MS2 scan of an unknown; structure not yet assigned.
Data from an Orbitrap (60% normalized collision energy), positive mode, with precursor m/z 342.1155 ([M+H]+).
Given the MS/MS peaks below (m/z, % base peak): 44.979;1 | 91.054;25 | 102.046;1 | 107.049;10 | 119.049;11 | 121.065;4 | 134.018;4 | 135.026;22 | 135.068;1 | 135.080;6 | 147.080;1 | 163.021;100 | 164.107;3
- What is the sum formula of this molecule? C19H19NO3S
- Substructures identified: amide, benzene ring, furan, thiophene
- What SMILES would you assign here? CCOc1ccc(CC(=O)NCc2cc(-c3ccco3)cs2)cc1
